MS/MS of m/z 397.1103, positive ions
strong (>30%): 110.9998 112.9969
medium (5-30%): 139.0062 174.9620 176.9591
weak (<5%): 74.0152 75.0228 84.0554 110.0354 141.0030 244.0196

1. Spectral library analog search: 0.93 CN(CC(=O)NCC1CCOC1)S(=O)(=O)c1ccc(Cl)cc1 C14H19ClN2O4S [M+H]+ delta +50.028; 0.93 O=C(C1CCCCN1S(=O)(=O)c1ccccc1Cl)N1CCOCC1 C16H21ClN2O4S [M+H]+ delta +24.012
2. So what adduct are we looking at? [M+H]+
3. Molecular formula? C17H21ClN4O3S
4. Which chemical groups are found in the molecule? amide; sulfonamide; benzene ring; pyrrolidine; pyrazole; aryl chloride
5. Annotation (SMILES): CC(C)n1nccc1NC(=O)C1CCCN1S(=O)(=O)c1ccc(Cl)cc1
6. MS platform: Bruker timsTOF Pro 2
7. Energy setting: 60 eV
8. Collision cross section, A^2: 190.9
